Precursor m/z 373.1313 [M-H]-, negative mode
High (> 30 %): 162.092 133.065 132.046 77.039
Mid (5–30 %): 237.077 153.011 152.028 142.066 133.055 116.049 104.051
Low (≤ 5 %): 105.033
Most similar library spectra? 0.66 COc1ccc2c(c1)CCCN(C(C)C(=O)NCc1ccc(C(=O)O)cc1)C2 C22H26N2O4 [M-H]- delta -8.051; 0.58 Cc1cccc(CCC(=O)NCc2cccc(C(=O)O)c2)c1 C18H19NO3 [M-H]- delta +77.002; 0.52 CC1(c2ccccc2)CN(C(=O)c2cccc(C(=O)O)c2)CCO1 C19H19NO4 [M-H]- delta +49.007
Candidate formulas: C21H18N4O3 (+1.8 ppm), C20H23ClN2O3 (-3.1 ppm), C15H19N8O2P (+4.6 ppm), C14H23FN6OS2 (+7.2 ppm); 108 CHNOPSFCl formulas within 10 ppm
Determine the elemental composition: C20H23ClN2O3
Give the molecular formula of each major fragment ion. 162.092 C10H12NO-, 133.065 C9H9O-, 77.039 C6H5-
Key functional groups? amide, methoxy, benzene ring, aryl chloride
Suggested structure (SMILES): CCC(=O)NC(C(=O)NCC(OC)c1ccc(Cl)cc1)c1ccccc1
Instrument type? Bruker timsTOF Pro 2
Energy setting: 60 eV
Collision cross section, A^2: 195.1
